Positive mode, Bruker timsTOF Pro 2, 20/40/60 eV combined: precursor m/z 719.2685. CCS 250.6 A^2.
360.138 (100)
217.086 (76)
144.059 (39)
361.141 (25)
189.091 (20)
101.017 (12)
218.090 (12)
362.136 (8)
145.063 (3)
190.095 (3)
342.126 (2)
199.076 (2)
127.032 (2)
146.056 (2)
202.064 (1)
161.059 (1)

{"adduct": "[2M+H]+", "formula": "C18H21N3O3S", "fragments": "217.086 C13H13O3+, 144.059 C5H10N3S+, 101.017 C3H5N2S+", "rdbe": "10", "smiles": "C12(CCOc3ccc(OC)cc31)CC2C(=O)NC(C)c1nnc(C)s1"}
